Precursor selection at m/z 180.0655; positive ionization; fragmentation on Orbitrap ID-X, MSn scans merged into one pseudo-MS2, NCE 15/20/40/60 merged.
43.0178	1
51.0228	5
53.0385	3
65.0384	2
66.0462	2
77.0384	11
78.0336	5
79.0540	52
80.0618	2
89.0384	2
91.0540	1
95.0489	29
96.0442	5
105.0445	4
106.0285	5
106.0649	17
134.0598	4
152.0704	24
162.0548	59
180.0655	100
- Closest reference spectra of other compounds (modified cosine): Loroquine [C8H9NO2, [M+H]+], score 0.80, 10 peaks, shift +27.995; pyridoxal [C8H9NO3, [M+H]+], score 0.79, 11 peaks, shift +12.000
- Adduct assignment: [M+H]+
- Possible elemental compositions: C9H9NO3 (-0.1 ppm), C7H11F2NS (+1.1 ppm), C4H10ClN5O (+4.7 ppm)
- Determine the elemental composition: C9H9NO3
- What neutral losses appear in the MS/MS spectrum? H2O (water) to 162.0548; CO (carbon monoxide) to 152.0704
- Substructure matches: carboxylic acid; pyridine
- Structure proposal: c1(C(=O)O)cc2c([nH]c1=O)CCC2
